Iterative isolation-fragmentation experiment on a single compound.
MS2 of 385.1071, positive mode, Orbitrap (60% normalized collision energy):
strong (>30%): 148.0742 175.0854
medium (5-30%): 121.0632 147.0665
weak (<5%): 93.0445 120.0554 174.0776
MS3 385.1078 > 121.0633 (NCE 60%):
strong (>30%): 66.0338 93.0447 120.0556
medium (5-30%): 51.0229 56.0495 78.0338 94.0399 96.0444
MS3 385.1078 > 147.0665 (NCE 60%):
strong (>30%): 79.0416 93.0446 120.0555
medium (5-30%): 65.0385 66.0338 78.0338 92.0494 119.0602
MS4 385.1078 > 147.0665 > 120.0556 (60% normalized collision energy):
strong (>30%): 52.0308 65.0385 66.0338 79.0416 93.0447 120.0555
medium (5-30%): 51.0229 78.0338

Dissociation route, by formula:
C17H17N6O3S+ -(C10H10N2O3S)-> C7H7N4+ -(CHN)-> C6H6N3+
What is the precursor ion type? [M+H]+. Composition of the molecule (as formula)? C17H16N6O3S. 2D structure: Cn1cnnc1-c1cncc(NS(=O)(=O)c2ccc3c(c2)CCC(=O)N3)c1. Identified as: N-[5-(4-methyl-4H-1,2,4-triazol-3-yl)pyridin-3-yl]-2-oxo-1,2,3,4-tetrahydroquinoline-6-sulfonamide.
